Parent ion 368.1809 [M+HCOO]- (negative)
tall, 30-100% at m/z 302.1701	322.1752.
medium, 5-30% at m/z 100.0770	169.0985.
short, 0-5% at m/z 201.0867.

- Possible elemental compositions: C14H24F3N3O2 (+2.0 ppm), C20H22FN3 (+9.0 ppm), C9H22F5N7 (-9.2 ppm); 24 CHNOPSFCl formulas within 10 ppm
- What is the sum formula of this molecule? C14H24F3N3O2
- Product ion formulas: 322.1752 C14H23F3N3O2-, 169.0985 C8H13N2O2-, 100.0770 C5H10NO-
- Rings/DBs: 3
- Title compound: N-(propan-2-yl)-3-{[3-(trifluoromethyl)piperidine-1-carbonyl]amino}butanamide
- Give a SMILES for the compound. CC(C)NC(=O)CC(C)NC(=O)N1CCCC(C(F)(F)F)C1
- Instrument: Bruker timsTOF Pro 2
- Collision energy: stepped 20/40/60 eV
- Collision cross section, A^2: 180.4
